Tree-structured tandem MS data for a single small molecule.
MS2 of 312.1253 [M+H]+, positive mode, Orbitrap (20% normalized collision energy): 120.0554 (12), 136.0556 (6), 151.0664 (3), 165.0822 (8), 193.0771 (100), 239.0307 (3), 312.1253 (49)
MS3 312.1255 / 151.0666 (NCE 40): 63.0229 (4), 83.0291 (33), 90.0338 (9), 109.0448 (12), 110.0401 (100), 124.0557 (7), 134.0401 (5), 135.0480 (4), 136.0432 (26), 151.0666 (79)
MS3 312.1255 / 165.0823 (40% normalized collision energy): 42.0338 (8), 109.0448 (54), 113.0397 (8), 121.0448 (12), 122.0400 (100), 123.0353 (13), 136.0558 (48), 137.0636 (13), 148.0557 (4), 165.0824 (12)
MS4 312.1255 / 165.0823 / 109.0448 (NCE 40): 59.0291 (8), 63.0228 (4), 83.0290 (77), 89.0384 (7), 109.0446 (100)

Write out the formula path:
C16H15FN5O+, minus C8H7N3O gives C8H8FN2+
C16H15FN5O+, minus C7H5N3O gives C9H10FN2+, minus C2H4N2 gives C7H6F+
Proposed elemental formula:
C16H14FN5O
Compound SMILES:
CC(=NNC(=O)Cn1nc2ccccc2n1)c1ccc(F)cc1
